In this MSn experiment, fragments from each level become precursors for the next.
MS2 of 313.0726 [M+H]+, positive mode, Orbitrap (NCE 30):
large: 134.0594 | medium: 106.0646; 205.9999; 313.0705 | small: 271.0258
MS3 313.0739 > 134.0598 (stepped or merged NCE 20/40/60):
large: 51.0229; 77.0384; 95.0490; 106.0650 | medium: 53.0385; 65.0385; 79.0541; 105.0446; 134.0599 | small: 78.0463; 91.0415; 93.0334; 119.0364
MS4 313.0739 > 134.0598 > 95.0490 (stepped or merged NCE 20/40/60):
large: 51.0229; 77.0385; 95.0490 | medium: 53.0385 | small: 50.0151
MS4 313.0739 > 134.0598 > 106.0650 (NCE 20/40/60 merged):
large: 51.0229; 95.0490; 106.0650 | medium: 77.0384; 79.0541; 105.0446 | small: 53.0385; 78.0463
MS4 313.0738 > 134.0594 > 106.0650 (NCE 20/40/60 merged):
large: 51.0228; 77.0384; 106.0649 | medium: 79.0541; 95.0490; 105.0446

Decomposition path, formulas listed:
C17H14ClN2O2+ -(C9H6ClNO)-> C8H8NO+ -(C2HN)-> C6H7O+
C17H14ClN2O2+ -(C9H6ClNO)-> C8H8NO+ -(CO)-> C7H8N+
C17H14ClN2O2+ -(C9H6ClNO)-> C8H8NO+ -(CO)-> C7H8N+
Q: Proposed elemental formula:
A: C17H13ClN2O2
Q: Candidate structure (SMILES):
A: CN(C(=O)Oc1ccc(Cl)c2cccnc12)c1ccccc1
